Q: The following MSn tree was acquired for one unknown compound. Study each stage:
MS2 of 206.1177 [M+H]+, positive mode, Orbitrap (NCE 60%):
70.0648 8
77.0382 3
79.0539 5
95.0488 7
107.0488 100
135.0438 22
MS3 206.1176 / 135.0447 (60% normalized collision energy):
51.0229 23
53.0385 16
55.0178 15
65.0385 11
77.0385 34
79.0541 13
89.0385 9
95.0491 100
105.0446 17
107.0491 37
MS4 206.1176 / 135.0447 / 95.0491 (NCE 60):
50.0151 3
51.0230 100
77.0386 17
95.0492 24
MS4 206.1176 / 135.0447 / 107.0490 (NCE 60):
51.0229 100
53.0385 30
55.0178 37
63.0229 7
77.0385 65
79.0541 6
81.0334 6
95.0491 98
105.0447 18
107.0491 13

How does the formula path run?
C12H16NO2+, minus C4H9N gives C8H7O2+, minus C2O gives C6H7O+
C12H16NO2+, minus C4H9N gives C8H7O2+, minus CO gives C7H7O+
1. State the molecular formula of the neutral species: C12H15NO2
2. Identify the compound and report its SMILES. O=C(O)c1ccc(CN2CCCC2)cc1
3. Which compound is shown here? 4-(pyrrolidin-1-ylmethyl)benzoic Acid
